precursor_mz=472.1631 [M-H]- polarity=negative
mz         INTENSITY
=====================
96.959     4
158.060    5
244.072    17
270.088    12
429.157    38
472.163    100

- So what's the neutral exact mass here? 473.1699
- Formulas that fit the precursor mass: C25H23N5O5 (+1.0 ppm), C14H29Cl2F4N7O2 (+1.7 ppm), C19H34Cl2FN3O3S (+4.6 ppm); 131 CHNOPSFCl formulas within 5 ppm
- Write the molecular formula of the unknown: C25H23N5O5
- For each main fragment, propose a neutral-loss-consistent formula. 429.157 C24H21N4O4-; 270.088 C14H12N3O3-; 244.072 C12H10N3O3-
- What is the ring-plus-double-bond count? 17
- Any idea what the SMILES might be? c12c(C(=O)NCc3cccc(C4(C)NC(=O)NC4=O)c3)cc(-c3cc(C)oc3C)nc1onc2C
- Instrument: Orbitrap ID-X
- Energy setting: NCE 20%
